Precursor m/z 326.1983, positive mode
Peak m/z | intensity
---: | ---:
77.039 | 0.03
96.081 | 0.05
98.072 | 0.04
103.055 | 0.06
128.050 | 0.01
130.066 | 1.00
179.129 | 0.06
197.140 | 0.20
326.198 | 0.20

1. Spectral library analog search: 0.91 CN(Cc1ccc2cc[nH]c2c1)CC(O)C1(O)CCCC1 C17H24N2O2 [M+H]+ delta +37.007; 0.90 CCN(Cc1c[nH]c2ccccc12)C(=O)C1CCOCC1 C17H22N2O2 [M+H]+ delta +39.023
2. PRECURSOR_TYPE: [M+H]+
3. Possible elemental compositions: C18H23N5O (+2.3 ppm), C17H28ClN3O (-3.3 ppm), C13H29FN3O3P (-6.3 ppm), C17H27NO5 (+6.5 ppm); 21 CHNOPSFCl formulas within 10 ppm
4. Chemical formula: C18H23N5O
5. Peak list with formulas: 197.140 C9H17N4O+; 179.129 C9H15N4+; 130.066 C9H8N+; 98.072 C4H8N3+; 96.081 C6H10N+
6. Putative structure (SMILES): Cn1cnnc1CC1(O)CCCN(Cc2cccc3[nH]ccc23)C1
7. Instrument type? Bruker timsTOF Pro 2
8. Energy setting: 20/40/60 eV combined
9. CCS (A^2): 175.0
